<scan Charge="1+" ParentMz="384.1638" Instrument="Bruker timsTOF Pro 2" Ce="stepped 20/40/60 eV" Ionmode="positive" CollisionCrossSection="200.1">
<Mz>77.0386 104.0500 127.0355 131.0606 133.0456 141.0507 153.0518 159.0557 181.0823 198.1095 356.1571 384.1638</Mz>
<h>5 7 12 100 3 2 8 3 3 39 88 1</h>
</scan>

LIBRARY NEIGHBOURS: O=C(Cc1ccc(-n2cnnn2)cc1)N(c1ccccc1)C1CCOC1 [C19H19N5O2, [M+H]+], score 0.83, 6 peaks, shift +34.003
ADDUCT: [M+H]+
NEUTRAL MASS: 383.1558
FORMULA: C20H19F2N5O
FRAGMENTS: 198.1095 C11H14F2N+; 153.0518 C9H7F2+; 127.0355 C7H5F2+
SMILES: O=C(Cc1ccc(-n2cnnn2)cc1)N1CCC(c2cccc(F)c2F)CC1
